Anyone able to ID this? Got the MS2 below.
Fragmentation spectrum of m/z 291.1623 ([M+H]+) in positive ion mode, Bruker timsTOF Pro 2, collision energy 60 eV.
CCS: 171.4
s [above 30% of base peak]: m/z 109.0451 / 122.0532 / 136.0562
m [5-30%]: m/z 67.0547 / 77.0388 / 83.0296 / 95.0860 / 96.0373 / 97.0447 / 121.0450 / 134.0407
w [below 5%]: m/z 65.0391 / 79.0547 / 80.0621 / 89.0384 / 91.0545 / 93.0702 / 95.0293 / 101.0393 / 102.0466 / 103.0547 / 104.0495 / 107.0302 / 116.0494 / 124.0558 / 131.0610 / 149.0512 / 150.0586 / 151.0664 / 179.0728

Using [M+H]+, the arithmetic 291.1623 - 1.0073 gives 290.1550 Da for M.
Searched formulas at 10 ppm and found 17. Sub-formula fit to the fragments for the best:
C12H20F2N4O2 -1.4 ppm, 51%
C15H19FN4O +2.5 ppm, 100%
C13H24FN2O2P -3.2 ppm, 51%
C8H16F2N10 +7.8 ppm, 93%
C10H22N6O2S +8.7 ppm, 54%
The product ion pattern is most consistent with C15H19FN4O (mass error +2.5 ppm, RDBE 8).
Peak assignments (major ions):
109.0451 C7H6F+, loss of C8H14N4O; fluorobenzyl
97.0447 C6H6F+, loss of C9H14N4O
96.0373 C6H5F+, loss of C9H15N4O
95.0860 C7H11+, loss of C8H9FN4O
93.0702 C7H9+, loss of C8H11FN4O
77.0388 C6H5+, loss of C9H15FN4O; phenyl
67.0547 C5H7+, loss of C10H13FN4O
Substructures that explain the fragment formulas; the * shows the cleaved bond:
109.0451 *c1ccc(F)c(C)c1
97.0447 *c1ccc(F)c(*)c1
96.0373 *c1ccc(F)c(*)c1
95.0860 *CC1(*)CCCCC1
So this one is 1-{[5-(4-fluoro-3-methylphenyl)-2H-1,2,3,4-tetrazol-2-yl]methyl}cyclohexan-1-ol, C15H19FN4O, with SMILES Cc1cc(-c2nnn(CC3(O)CCCCC3)n2)ccc1F.
